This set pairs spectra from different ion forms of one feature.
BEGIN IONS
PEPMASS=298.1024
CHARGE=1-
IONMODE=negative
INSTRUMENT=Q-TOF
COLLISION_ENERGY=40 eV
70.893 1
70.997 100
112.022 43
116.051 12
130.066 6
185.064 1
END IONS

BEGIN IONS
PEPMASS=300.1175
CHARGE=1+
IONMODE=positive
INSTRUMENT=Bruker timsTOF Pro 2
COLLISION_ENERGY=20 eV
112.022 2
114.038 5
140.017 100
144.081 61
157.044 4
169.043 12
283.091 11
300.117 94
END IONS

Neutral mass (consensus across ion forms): 299.1097 from 298.1024 as [M-H]-, 299.1102 from 300.1175 as [M+H]+
{"formula": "C16H17N3OS", "fragments": "from the [M+H]+ precursor, 283.091 C16H15N2OS+; 169.043 C7H9N2OS+; 144.081 C10H10N+; 140.017 C6H6NOS+; 114.038 C5H8NS+", "smiles": "Cc1nc(C)c(C(=O)NCCc2c[nH]c3ccccc23)s1"}
